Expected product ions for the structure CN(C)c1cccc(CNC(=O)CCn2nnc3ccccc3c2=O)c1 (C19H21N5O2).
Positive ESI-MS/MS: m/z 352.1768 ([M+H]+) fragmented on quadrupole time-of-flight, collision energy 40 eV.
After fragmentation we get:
77.0392 <3>
91.0550 <9>
93.0706 <6>
94.0660 <3>
105.0342 <5>
105.0708 <3>
118.0661 <5>
119.0735 <6>
130.0656 <7>
133.0894 <3>
134.0971 <100>
146.0603 <4>
162.0794 <3>
208.1121 <3>
236.1080 <3>
237.1038 <3>
CCS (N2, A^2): 178.6
